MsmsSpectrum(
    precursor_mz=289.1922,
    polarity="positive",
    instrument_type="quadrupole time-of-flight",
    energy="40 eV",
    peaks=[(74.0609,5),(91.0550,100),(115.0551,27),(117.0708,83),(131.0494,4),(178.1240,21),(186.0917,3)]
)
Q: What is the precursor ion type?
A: [M+H]+
Q: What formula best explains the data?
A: C17H24N2O2
Q: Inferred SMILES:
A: CC(NC(=O)N1CCOC(Cc2ccccc2)C1)C1CC1
